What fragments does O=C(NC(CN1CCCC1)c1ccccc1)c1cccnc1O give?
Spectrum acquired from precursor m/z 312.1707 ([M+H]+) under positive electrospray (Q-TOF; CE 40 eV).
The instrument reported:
strong (>30%): 121.040 122.024 174.128
medium (5-30%): 91.055 94.029 103.055 105.071 120.081 132.082 172.113 223.087 241.098
weak (<5%): 79.055 93.046 130.066
Collision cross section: 176.2
